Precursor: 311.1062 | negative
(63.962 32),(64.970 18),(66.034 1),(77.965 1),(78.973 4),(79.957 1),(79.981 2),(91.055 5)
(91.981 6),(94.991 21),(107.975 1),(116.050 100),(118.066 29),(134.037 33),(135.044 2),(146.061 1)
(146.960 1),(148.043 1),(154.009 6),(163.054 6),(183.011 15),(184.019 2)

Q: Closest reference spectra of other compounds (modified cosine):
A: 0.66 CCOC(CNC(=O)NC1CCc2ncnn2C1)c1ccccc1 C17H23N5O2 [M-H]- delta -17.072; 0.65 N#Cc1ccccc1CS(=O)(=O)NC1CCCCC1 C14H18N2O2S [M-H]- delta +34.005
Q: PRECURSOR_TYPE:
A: [M-H]-
Q: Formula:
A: C14H20N2O4S
Q: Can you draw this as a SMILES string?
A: O=C(O)c1cccc(CCNS(=O)(=O)N2CCCCC2)c1
Q: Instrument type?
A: Orbitrap ID-X
Q: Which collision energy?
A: 60% (normalized)
